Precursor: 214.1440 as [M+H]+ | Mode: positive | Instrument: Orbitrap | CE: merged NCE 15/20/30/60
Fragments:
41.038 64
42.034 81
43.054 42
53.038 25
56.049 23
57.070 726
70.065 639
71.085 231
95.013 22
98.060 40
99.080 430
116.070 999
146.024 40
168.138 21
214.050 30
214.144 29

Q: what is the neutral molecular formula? C11H19NO3
Putative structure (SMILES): CC(C)(C)CC(=O)NC1(C(=O)O)CCC1
